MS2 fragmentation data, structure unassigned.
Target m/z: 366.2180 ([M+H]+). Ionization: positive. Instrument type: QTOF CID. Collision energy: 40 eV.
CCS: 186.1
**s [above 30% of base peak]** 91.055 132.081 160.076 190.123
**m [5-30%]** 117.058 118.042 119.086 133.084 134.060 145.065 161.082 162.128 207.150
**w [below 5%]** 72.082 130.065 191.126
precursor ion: C22H28N3O2+
fragments: 207.150 C12H19N2O+; 190.123 C12H16NO+; 160.076 C10H10NO+; 132.081 C9H10N+; 91.055 C7H7+
formula: C22H27N3O2
rdbe: 11
name: N-{[4-(diethylcarbamoyl)phenyl]methyl}-5,6,7,8-tetrahydroquinoline-8-carboxamide
smiles: c1cc(C(=O)N(CC)CC)ccc1CNC(=O)C1CCCc2cccnc21
